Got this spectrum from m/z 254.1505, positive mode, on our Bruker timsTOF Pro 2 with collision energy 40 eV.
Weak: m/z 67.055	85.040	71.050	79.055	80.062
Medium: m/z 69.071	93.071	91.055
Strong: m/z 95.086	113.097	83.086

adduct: [M+H]+
formula: C12H19N3O3
groups: amide
smiles: CCC1(C(=O)NCc2nc(C)no2)CCOCC1
